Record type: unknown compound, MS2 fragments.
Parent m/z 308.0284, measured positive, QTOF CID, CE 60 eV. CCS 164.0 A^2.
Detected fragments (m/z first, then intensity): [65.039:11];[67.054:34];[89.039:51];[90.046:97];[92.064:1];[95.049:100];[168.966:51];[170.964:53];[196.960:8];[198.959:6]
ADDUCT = [M+H-NH3]+
NEUTRAL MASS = 324.0473
FORMULA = C14H17BrN2O2
RDBE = 7
SMILES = Cc1cc(Br)cc(C(=O)NC2CCCC2C(N)=O)c1
